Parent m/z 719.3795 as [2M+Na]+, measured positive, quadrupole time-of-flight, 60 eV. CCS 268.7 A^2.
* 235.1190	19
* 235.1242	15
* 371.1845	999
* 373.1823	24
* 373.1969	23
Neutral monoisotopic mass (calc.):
348.1950
Composition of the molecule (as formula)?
C21H24N4O
Tentative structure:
Cc1ccc(CC(NC(=O)CCCn2cccn2)c2ccccn2)cc1
